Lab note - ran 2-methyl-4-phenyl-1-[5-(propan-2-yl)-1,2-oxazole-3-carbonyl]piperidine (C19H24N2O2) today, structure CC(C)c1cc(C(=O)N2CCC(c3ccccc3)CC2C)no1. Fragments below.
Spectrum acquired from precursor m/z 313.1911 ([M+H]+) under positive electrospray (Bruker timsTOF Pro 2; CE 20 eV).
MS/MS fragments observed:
big peaks, 30-100%: [117.0703 [C9H9+] / 159.1175 [C12H15+] / 167.0821 [C8H11N2O2+] / 313.1920 [C19H25N2O2+]]
mid-size peaks, 5-30%: [91.0543 [C7H7+] / 138.0555 [C7H8NO2+] / 139.0871 [C7H11N2O+] / 155.0821 [C7H11N2O2+]]
CCS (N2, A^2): 181.2
